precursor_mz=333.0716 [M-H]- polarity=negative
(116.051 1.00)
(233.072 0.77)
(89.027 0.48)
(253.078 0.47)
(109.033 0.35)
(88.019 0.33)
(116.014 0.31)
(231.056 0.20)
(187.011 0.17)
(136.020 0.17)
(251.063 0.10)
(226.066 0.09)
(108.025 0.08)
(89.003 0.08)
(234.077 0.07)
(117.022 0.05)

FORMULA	C16H15FN2O3S
PRECURSOR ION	C16H14FN2O3S-
FRAGMENTS	253.078 C15H10FN2O-, 233.072 C15H9N2O-, 116.051 C8H6N-, 89.027 C6H3N-, 88.019 C6H2N-
SMILES	CS(=O)(=O)Nc1cc(C(=O)N2CCc3ccccc32)ccc1F
INSTRUMENT	Bruker timsTOF Pro 2
COLLISION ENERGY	60 eV
CCS	177.7
